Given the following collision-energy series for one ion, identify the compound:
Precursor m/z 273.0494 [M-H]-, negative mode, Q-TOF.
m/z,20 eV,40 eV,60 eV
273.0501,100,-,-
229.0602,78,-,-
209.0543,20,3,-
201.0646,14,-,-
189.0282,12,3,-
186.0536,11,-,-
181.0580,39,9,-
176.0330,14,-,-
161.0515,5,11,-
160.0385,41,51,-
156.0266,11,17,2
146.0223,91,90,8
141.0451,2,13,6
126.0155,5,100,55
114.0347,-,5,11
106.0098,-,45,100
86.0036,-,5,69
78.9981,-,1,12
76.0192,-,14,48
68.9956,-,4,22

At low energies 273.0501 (C11H8F3N2O3-) dominates the spectrum; 106.0098 (C6HFN-) does so at high energies.
fragments	229.0602 C10H8F3N2O-, 201.0646 C9H8F3N2-, 189.0282 C7H4F3N2O-, 181.0580 C9H7F2N2-, 176.0330 C7H5F3NO-, 156.0266 C7H4F2NO-, 146.0223 C6H3F3N-, 141.0451 C9H5N2-
formula	C11H9F3N2O3
smiles	O=C(NC1(C(=O)O)CC1)c1ccc(C(F)(F)F)cn1
